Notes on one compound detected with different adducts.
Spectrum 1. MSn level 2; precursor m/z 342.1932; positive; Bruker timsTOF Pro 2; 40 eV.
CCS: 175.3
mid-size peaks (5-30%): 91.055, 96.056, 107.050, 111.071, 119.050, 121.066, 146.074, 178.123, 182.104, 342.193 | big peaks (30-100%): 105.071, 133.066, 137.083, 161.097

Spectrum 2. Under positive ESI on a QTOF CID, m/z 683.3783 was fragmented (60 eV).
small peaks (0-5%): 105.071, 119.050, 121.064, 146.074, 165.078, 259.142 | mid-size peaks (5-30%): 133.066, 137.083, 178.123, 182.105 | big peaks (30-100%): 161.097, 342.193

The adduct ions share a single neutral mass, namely 341.1859 from 342.1932 as [M+H]+; 341.1855 from 683.3783 as [2M+H]+.
Candidate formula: C18H23N5O2
Top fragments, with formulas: from the [M+H]+ precursor, 161.097 C11H13O+; 137.083 C6H9N4+; 133.066 C9H9O+; 105.071 C8H9+; 91.055 C7H7+
Give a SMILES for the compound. COc1ccccc1C1(CNC(=O)C2Cn3c(C)nnc3CN2)CC1
Molecule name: N-{[1-(2-methoxyphenyl)cyclopropyl]methyl}-3-methyl-5H,6H,7H,8H-[1,2,4]triazolo[4,3-a]pyrazine-6-carboxamide
